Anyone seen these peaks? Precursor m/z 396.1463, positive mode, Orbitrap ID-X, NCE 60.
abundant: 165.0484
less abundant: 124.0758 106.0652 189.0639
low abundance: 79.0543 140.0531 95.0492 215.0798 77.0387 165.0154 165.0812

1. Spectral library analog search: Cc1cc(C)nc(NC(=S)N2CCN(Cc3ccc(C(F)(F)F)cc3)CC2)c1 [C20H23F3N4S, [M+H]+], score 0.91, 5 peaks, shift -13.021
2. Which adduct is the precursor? [M+H]+
3. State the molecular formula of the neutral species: C18H20F3N5S
4. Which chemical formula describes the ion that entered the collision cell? C18H21F3N5S+
5. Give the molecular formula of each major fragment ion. 189.0639 C8H8F3N2+, 165.0484 C8H9N2S+, 106.0652 C7H8N+
6. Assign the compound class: Piperazines
7. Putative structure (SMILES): Cc1cc(C)nc(NC(=S)N2CCN(c3ccc(C(F)(F)F)cn3)CC2)c1
